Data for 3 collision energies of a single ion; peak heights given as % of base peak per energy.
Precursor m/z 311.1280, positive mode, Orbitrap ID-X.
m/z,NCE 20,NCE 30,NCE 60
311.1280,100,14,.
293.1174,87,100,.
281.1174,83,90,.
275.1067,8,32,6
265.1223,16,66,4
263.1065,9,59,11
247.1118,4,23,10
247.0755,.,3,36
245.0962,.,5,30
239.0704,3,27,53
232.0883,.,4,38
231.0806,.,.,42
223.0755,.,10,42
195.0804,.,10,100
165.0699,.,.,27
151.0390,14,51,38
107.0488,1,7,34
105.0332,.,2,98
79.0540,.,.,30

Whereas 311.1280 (C19H19O4+) is the most intense fragment under gentle conditions, 195.0804 (C14H11O+) prevails under harsh ones.
1. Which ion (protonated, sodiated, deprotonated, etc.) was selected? [M+H]+
2. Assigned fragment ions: 293.1174 C19H17O3+; 281.1174 C18H17O3+; 275.1067 C19H15O2+; 265.1223 C18H17O2+; 263.1065 C18H15O2+; 247.1118 C18H15O+; 247.0755 C17H11O2+; 245.0962 C18H13O+
3. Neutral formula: C19H18O4
4. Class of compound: Phenanthrols
5. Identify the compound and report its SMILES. C1(O)c2ccc3c(c2C(=O)c2cccc(O)c21)C(O)CC(C)C3
